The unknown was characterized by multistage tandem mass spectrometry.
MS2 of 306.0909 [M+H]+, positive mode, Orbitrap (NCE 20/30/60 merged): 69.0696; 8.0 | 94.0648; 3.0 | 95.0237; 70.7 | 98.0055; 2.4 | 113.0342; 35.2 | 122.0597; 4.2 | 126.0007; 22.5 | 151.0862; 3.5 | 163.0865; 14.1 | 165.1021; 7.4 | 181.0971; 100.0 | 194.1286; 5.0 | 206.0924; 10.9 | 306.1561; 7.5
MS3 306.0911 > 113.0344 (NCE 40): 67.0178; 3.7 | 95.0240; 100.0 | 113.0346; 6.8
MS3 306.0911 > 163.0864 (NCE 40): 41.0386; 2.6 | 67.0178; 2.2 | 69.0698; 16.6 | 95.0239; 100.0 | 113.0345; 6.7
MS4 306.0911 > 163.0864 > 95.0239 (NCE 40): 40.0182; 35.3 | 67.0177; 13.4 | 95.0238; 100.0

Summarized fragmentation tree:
C14H16N3O3S+ -(C5H5NO2S)-> C9H11N2O+ -(C5H8)-> C4H3N2O+
- Predicted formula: C14H15N3O3S
- Which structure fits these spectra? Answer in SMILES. C1CCC(n2ccc(C(=O)Nc3cc(C(=O)O)cs3)n2)C1
- Common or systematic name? 5-(1-cyclopentyl-1H-pyrazole-3-amido)thiophene-3-carboxylic acid
